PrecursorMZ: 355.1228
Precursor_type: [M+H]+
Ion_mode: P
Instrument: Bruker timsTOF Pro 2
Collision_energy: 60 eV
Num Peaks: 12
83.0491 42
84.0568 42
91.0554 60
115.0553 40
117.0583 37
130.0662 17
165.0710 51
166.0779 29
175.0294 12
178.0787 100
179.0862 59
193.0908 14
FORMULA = C18H18N4O2S
GROUPS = sulfonamide; benzene ring
SMILES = N1(S(=O)(=O)c2cnnn2C)Cc2ccccc2C(c2ccccc2)C1
